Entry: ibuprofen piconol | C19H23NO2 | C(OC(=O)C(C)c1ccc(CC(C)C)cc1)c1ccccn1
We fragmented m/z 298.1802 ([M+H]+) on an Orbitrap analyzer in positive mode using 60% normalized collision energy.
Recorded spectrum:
mz:41.038 ab:9; mz:43.054 ab:7; mz:57.070 ab:27
mz:65.038 ab:3; mz:79.054 ab:2; mz:91.054 ab:23
mz:92.049 ab:5; mz:105.070 ab:43; mz:110.060 ab:70
mz:117.070 ab:15; mz:118.077 ab:8; mz:119.085 ab:100
mz:161.132 ab:40
